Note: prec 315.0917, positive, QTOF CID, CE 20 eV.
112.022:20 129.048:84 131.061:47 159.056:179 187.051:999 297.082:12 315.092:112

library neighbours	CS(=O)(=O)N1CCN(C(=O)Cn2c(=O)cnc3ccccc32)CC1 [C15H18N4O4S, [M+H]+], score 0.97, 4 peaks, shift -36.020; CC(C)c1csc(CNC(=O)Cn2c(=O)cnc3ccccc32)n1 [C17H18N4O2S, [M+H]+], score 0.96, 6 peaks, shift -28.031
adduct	[M+H]+
neutral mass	314.0837
formula	C15H14N4O2S
rdbe	11
smiles	c1(CNC(=O)Cn2c(=O)cnc3ccccc32)nc(C)cs1
